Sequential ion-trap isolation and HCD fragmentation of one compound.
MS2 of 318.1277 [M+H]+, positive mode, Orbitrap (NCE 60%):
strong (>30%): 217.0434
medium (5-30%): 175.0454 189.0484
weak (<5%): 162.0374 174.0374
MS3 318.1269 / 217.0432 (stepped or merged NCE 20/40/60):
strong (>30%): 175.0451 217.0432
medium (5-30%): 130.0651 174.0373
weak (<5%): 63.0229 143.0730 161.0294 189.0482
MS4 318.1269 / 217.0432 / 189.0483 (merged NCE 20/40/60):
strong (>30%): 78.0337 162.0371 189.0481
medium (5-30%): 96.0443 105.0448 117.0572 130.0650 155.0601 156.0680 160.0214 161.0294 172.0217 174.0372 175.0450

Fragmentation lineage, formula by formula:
C16H20N3O2S+, minus C5H11NO gives C11H9N2OS+, minus CO gives C10H9N2S+
Provide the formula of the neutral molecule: C16H19N3O2S. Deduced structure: O=C(NCc1ccnc(-c2cccs2)c1)NC1CCOCC1.
